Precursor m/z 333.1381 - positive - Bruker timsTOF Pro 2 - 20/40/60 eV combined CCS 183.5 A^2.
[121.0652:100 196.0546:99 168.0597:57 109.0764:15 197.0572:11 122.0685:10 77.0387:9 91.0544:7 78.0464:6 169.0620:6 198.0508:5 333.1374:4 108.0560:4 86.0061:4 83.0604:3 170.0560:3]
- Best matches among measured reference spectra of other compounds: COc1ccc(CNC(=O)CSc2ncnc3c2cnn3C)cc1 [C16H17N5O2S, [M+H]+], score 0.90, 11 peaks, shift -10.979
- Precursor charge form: [M+H]+
- Formula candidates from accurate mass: C16H20N4O2S (+0.4 ppm), C14H22FN2O4P (+2.1 ppm), C10H23Cl2FN6O (+4.2 ppm), C15H24O6S (+4.4 ppm), C13H18F6N2O (-4.5 ppm); 63 CHNOPSFCl formulas within 10 ppm
- Give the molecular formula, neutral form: C16H20N4O2S
- What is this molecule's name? 2-[(4-amino-6-methylpyrimidin-2-yl)sulfanyl]-N-[(4-methoxyphenyl)methyl]propanamide
- Annotated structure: COc1ccc(CNC(=O)C(C)Sc2nc(C)cc(N)n2)cc1
